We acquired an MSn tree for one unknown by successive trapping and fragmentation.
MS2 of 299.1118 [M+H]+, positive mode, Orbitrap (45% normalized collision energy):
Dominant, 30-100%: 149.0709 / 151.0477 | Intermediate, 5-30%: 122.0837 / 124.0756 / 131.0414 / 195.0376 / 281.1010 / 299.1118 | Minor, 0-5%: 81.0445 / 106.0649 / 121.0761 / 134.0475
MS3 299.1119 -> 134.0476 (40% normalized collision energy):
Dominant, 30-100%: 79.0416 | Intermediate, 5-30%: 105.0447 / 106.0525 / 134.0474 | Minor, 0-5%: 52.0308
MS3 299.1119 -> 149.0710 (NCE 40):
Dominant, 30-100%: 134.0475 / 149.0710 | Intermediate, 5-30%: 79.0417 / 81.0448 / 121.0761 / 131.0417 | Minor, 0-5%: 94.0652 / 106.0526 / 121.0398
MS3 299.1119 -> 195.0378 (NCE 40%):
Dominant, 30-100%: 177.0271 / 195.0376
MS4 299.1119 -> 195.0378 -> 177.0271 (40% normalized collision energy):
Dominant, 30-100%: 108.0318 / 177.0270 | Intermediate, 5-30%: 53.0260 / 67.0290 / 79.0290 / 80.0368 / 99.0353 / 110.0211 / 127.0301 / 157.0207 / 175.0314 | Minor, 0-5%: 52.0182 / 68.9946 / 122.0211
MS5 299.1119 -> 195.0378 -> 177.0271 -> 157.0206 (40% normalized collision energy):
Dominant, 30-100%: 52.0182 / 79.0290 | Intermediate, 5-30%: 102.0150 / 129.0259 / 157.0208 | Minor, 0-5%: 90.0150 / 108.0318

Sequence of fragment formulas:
C13H14F3N4O+ -(C6H8F3N2)-> C7H6N2O+
C13H14F3N4O+ -(C5H5F3N2)-> C8H9N2O+
Based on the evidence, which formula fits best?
C13H13F3N4O
Which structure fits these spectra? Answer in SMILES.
CCc1ccncc1NC(=O)c1ccn(CC(F)(F)F)n1
